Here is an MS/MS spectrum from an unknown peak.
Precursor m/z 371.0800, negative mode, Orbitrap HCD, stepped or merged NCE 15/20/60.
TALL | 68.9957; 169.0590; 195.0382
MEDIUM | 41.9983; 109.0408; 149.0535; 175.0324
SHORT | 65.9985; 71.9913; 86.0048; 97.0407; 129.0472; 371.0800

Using [M-H]-, the arithmetic 371.0800 + 1.0073 gives 372.0873 Da for M.
formula_candidates=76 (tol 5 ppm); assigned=C15H15F3N4O2S; error=+1.3 ppm; rdbe=9
My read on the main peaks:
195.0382 C6H6F3N2O2-, loss of C9H8N2S
169.0590 C5H8F3N2O-, loss of C10H6N2OS
149.0535 C5H7F2N2O-, loss of C10H7FN2OS
68.9957 CF3-, loss of C14H14N4O2S
41.9983 CNO-, loss of C14H14F3N3OS; cyanate
Annotation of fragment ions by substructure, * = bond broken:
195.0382 *C(=O)NC(C)C(=O)NCC(F)(F)F
169.0590 *NC(C)C(=O)NCC(F)(F)F
68.9957 *C(F)(F)F
Conclusion: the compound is CC(NC(=O)Nc1csnc1-c1ccccc1)C(=O)NCC(F)(F)F, formula C15H15F3N4O2S.
